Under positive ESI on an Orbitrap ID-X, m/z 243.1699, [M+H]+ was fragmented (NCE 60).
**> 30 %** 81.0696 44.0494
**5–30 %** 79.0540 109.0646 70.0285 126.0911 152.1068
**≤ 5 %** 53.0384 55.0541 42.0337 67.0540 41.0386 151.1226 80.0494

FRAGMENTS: 81.0696 C6H9+; 79.0540 C6H7+; 44.0494 C2H6N+
FORMULA: C12H22N2O3
RDBE: 3
SMILES: CCOC(=O)C(C)NC(=O)C1CCCC1CN
